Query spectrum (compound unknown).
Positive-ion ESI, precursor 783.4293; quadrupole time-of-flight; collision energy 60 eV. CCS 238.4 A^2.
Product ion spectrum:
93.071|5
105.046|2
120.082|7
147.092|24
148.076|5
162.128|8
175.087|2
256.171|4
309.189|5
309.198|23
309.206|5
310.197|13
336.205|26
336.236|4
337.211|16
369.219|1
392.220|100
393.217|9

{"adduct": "[2M+H]+", "formula": "C21H25N7O", "smiles": "C1(C(=O)N2CCCCCc3ccccc32)CCN(c2ccc3nnnn3n2)CC1"}
